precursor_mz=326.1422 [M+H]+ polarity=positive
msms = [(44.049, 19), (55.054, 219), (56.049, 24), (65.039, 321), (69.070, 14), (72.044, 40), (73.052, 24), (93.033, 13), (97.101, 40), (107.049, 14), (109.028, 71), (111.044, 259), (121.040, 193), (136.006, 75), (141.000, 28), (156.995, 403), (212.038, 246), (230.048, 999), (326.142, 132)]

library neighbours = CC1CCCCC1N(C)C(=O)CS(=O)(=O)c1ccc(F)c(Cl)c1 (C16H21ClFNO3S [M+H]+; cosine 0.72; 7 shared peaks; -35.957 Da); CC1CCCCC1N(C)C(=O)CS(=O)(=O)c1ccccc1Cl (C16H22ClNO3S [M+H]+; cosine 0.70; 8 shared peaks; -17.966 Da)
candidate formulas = C14H17F2N5O2 (-0.3 ppm), C16H23NO4S (+0.4 ppm), C11H18F3N5O3 (-3.8 ppm); 20 CHNOPSFCl formulas within 5 ppm
formula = C16H23NO4S
smiles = CC1CCC(N(C)C(=O)CS(=O)(=O)c2ccc(O)cc2)CC1
instrument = Orbitrap ID-X, MSn scans merged into one pseudo-MS2
collision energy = NCE 15/20/40/60 merged
